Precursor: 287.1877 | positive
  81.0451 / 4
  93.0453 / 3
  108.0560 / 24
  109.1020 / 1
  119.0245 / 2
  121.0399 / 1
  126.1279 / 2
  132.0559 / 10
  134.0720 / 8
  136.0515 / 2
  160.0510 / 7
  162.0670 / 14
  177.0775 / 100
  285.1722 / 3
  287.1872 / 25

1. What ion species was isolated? [M+H]+
2. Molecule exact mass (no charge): 286.1794
3. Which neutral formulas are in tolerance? C13H23FN4O2 (-0.3 ppm), C15H27ClN2O (-2.7 ppm), C16H22N4O (+3.7 ppm), C9H19FN10 (+9.1 ppm); 11 CHNOPSFCl formulas within 10 ppm
4. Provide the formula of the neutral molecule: C16H22N4O
5. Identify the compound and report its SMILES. C1(C)CCCC(C)C1NC(=O)c1ccc2nnc(C)n2c1
6. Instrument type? Bruker timsTOF Pro 2
7. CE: 40 eV
8. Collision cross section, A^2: 175.2
